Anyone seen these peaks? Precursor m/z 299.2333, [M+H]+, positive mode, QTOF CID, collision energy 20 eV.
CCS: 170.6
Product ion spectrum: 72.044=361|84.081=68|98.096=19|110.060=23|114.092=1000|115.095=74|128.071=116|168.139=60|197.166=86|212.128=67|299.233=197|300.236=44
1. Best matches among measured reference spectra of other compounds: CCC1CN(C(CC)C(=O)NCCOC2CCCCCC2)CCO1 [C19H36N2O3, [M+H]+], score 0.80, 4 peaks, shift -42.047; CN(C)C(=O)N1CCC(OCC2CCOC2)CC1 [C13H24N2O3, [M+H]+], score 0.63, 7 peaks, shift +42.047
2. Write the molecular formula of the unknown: C16H30N2O3
3. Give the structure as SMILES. CCN(C(=O)N1CCC(OC2CCOCC2)CC1)C(C)C
4. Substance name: N-ethyl-4-(oxan-4-yloxy)-N-(propan-2-yl)piperidine-1-carboxamide
